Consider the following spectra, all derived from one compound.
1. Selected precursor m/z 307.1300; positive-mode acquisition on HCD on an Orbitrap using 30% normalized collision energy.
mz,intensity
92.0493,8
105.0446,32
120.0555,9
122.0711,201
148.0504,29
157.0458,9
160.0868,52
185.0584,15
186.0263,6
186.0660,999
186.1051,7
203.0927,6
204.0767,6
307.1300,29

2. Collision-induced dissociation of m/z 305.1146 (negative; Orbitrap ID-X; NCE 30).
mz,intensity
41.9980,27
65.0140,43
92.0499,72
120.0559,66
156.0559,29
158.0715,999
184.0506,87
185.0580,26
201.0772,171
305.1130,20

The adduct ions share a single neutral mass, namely 306.1227 from 307.1300 as [M+H]+, 306.1219 from 305.1146 as [M-H]-.
Formula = C16H14N6O
Fragments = from the [M+H]+ precursor, 186.0660 C10H8N3O+, 160.0868 C9H10N3+, 122.0711 C6H8N3+, 105.0446 C6H5N2+
Smiles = c1cccc(-n2ncc(C(=O)NN=Cc3cccnc3)c2N)c1
